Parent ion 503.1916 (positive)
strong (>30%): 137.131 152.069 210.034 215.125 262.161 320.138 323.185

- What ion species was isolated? [2M+Na]+
- Suggest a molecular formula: C13H12N4O
- MS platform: Bruker timsTOF Pro 2
- Energy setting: 40 eV
- Collision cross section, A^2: 221.9
